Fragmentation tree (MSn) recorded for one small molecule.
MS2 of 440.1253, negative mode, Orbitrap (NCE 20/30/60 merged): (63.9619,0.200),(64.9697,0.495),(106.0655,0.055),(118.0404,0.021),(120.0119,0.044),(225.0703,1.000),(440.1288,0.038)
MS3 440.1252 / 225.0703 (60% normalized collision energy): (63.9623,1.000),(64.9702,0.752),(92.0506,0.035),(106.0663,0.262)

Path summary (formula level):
C20H21F3N3O3S-, minus C10H8F3NO gives C10H13N2O2S-
Ion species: [M-H]-. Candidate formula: C20H22F3N3O3S. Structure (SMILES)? O=C(NCCS(=O)(=O)N1CCN(c2ccccc2)CC1)c1ccccc1C(F)(F)F.
